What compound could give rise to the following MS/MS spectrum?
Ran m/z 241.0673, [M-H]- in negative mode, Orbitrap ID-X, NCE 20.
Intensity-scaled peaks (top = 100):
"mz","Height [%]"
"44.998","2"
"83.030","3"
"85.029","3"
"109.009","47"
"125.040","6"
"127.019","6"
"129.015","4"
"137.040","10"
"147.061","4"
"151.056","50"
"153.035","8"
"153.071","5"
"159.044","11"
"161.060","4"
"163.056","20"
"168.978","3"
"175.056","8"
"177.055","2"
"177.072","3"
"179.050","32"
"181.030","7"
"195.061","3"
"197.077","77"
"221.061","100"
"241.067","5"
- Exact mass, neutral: 242.0755
- Peak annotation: 221.061 C12H10FO3-; 197.077 C11H11F2O-; 179.050 C10H8FO2-; 163.056 C10H8FO-; 159.044 C10H7O2-
- What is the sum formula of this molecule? C12H12F2O3
- What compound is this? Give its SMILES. c1(C2(C(=O)O)CCOCC2)ccc(F)cc1F
